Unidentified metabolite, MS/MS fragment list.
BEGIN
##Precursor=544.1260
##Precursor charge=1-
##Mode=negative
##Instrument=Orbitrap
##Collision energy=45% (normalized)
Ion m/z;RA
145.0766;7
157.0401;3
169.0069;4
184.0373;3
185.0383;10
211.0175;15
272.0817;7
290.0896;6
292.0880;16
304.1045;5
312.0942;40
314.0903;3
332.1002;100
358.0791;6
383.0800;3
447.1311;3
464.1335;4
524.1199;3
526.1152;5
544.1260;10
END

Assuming [M-H]-, subtracting the adduct gives 544.1260 + 1.0073 = 545.1333 Da for the neutral.
formula_candidates=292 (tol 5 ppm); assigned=C25H22F3N5O4S; error=-2.2 ppm; rdbe=16
Taking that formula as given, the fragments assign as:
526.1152 C25H19F3N5O3S-, loss of water (H2O)
464.1335 C24H17F3N5O2-, loss of CH4O2S
211.0175 C8H7N2O3S-, loss of C17H14F3N3O
These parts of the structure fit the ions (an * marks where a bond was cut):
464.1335 *c1ccc(CNC(=O)c2cc(-c3ccnn3C)c(C)n(-c3cccc(C(F)(F)F)c3)c2=O)nc1
211.0175 *C(=O)NCc1ccc(S(C)(=O)=O)cn1
The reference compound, Cc1c(-c2ccnn2C)cc(C(=O)NCc2ccc(S(C)(=O)=O)cn2)c(=O)n1-c1cccc(C(F)(F)F)c1, has the formula C25H22F3N5O4S.
Likely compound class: Organoheterocyclic compounds > Pyridines and derivatives > Pyrazolylpyridines
